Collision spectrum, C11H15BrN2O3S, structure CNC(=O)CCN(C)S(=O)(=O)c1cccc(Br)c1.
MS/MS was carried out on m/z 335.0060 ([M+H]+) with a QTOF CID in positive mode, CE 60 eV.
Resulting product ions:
75.0236 7 C6H3+
76.0313 15 C6H4+
154.9503 73 C6H4Br+
156.9476 100
182.9585 3
184.9541 5
CCS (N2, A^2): 165.3
